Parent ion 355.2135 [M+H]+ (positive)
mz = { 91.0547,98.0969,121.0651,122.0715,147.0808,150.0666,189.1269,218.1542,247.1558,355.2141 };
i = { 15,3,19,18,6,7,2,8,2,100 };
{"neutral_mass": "354.2056", "formula": "C20H26N4O2", "groups": "amide, methoxy, benzene ring, piperidine", "smiles": "C1C(C(=O)N2CC(C)CCC2c2ccccc2OC)CCc2nncn21", "instrument": "Bruker timsTOF Pro 2", "collision_energy": "stepped 20/40/60 eV", "ccs": "185.9"}
